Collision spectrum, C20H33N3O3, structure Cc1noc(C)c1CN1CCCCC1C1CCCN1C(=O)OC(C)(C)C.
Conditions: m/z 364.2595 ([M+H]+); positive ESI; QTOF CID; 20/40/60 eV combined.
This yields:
x 68.0498; intensity 21.8
x 84.0812; intensity 4.0
x 110.0606; intensity 44.4
x 126.1280; intensity 3.3
x 138.1281; intensity 23.1
x 153.1391; intensity 7.7
x 155.1550; intensity 39.1
x 199.1448; intensity 20.4
x 264.2070; intensity 3.3
x 308.1979; intensity 100.0
x 364.2605; intensity 19.3
